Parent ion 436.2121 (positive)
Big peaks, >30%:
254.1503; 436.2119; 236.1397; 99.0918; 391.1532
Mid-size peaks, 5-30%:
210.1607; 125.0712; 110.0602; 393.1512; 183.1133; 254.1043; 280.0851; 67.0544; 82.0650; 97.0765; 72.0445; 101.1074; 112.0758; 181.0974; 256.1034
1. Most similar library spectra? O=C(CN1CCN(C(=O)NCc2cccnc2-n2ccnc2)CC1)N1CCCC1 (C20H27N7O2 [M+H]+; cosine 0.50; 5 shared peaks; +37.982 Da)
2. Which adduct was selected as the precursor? [M+H]+
3. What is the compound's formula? C21H30ClN5O3
4. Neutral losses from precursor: C2H7N (dimethylamine or ethylamine) to 391.1532
5. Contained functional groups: amide, tertiary amine, urea, benzene ring, piperidine, piperazine, aryl chloride
6. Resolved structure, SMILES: C1CC(C(=O)N2CCN(CC(=O)Nc3ccc(Cl)cc3)CC2)CCN1C(=O)N(C)C
7. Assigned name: 4-(4-{[(4-chlorophenyl)carbamoyl]methyl}piperazine-1-carbonyl)-N,N-dimethylpiperidine-1-carboxamide
8. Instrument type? Bruker timsTOF Pro 2
9. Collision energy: stepped 20/40/60 eV
10. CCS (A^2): 201.3
